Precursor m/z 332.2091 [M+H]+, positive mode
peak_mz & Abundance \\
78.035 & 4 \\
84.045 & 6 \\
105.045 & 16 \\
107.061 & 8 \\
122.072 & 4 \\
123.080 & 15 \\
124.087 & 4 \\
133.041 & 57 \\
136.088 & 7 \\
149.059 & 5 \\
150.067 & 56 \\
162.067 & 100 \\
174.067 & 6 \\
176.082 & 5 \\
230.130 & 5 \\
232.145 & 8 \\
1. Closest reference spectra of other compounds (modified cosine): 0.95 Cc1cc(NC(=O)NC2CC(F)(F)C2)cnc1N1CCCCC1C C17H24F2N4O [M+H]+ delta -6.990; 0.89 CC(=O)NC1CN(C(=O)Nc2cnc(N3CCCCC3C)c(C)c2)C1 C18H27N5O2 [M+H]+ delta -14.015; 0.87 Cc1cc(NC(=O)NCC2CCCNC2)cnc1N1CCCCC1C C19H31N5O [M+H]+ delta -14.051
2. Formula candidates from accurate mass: C12H28F3N5S (+0.2 ppm), C17H25N5O2 (+3.0 ppm), C16H29NO6 (+7.1 ppm), C12H23F2N9 (-7.9 ppm); 16 CHNOPSFCl formulas within 10 ppm
3. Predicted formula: C17H25N5O2
4. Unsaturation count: 8
5. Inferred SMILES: Cc1cc(NC(=O)NC2CNC(=O)C2)cnc1N1CCCCC1C
6. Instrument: Bruker timsTOF Pro 2
7. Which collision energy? 60 eV
8. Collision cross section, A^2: 189.6
